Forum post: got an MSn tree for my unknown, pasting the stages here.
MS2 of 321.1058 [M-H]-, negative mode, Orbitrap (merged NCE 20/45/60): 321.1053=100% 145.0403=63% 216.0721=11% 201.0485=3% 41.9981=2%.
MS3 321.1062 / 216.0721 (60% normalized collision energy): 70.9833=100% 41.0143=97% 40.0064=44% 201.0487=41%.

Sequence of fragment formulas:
C19H17N2OS-, minus C7H5O gives C12H12N2S-
Q: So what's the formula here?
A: C19H18N2OS
Q: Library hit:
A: INH6
Q: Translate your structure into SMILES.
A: Cc1cc(C)c(-c2csc(NC(=O)c3ccccc3)n2)c(C)c1
